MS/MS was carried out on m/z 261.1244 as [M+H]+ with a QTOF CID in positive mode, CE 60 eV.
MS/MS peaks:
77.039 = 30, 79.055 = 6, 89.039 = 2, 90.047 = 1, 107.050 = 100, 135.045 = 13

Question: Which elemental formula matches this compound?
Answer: C14H16N2O3
Question: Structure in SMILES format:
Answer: Cc1cc(CN(C)Cc2ccc(C(=O)O)cc2)no1
